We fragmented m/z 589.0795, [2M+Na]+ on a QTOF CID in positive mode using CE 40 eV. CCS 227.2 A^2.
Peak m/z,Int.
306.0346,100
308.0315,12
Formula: C11H13N3O2S2
